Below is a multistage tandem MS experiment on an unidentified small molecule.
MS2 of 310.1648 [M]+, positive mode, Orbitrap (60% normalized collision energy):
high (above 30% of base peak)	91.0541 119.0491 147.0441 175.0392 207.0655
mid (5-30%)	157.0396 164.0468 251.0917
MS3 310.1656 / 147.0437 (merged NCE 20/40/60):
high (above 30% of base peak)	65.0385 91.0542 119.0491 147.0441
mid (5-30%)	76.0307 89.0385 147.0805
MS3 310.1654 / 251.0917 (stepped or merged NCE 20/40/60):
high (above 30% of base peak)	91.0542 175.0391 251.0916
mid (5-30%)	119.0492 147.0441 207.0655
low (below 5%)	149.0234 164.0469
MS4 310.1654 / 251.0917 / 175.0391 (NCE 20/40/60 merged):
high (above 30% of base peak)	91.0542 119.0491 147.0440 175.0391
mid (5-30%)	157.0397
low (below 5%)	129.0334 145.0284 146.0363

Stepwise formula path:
C16H24NO5+, minus C7H17NO3 gives C9H7O2+
C16H24NO5+, minus C3H9N gives C13H15O5+, minus C3H8O2 gives C10H7O3+
Which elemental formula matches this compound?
C16H24NO5+
Compound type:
Hydroxycinnamic acids and derivatives
Biosynthetic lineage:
Shikimates and Phenylpropanoids / Phenylpropanoids (C6-C3)
SMILES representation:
COc1cc(C=CC(=O)OCC[N+](C)(C)C)cc(OC)c1O
Any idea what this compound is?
sinapine iodide
What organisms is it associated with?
Arabidopsis thaliana, Brassica napus and others
